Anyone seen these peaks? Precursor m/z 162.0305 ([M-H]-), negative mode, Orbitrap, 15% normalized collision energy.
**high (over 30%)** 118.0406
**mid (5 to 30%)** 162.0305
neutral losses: CO2 (carbon dioxide) to 118.0406
formula: C7H5N3O2
smiles: c1c(C(=O)O)ccc2nncn12
